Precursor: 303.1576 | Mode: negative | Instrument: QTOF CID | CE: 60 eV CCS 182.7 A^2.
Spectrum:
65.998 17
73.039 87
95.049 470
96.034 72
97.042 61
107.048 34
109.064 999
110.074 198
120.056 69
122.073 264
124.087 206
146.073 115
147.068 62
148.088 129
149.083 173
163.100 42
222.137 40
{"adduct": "[M-H]-", "neutral_mass": "304.1648", "precursor_ion": "C14H19N6O2-", "fragments": "149.083 C7H9N4-, 124.087 C6H10N3-, 122.073 C6H8N3-, 110.074 C5H8N3-, 95.049 C6H7O-", "formula": "C14H20N6O2", "rdbe": "8", "groups": "amide, secondary amine", "smiles": "CCc1nc2n(n1)CC(NCC(=O)Nc1cc(C)no1)CC2", "name": "2-({2-ethyl-5H,6H,7H,8H-[1,2,4]triazolo[1,5-a]pyridin-6-yl}amino)-N-(3-methyl-1,2-oxazol-5-yl)acetamide"}
